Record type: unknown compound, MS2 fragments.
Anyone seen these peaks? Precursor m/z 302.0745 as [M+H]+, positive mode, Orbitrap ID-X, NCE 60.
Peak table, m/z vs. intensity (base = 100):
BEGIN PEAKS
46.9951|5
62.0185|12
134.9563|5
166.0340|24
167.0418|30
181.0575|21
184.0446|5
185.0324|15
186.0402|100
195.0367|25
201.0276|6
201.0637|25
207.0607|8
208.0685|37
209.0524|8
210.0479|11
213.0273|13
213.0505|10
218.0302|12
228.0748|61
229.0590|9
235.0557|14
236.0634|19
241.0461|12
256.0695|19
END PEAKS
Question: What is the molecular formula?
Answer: C12H10F3N3O3
Question: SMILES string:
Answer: N(C(=O)c1ccn2cc(C(F)(F)F)nc2c1)C(C)C(=O)O
